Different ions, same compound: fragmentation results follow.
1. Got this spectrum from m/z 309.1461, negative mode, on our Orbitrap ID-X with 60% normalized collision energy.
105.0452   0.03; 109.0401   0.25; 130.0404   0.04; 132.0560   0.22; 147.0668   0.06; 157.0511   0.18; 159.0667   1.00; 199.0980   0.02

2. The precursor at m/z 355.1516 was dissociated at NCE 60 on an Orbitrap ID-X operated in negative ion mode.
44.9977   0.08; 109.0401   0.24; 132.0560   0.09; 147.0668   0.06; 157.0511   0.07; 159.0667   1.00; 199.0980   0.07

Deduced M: 310.1534 from 309.1461 as [M-H]-, 310.1534 from 355.1516 as [M+HCOO]-.
Question: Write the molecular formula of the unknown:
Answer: C16H18N6O
Question: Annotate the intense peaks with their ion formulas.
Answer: from the [M-H]- precursor, 159.0667 C8H7N4-; 157.0511 C8H5N4-; 147.0668 C7H7N4-; 132.0560 C7H6N3-; 109.0401 C5H5N2O-
Question: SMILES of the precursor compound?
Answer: Cc1ccc(=O)n(CC2CN(c3ncnc4cc(C)[nH]c34)C2)n1
